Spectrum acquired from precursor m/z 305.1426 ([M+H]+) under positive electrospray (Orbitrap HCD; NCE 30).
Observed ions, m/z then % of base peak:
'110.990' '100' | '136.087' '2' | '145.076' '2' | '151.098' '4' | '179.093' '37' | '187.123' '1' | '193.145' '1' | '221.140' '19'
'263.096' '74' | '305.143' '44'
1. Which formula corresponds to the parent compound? C15H20N4OS
2. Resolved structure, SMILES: CC(C)n1cnnc1C1CCN(C(=O)c2cccs2)CC1
3. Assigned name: 4-[4-(PROPAN-2-YL)-4H-1,2,4-TRIAZOL-3-YL]-1-(THIOPHENE-2-CARBONYL)PIPERIDINE
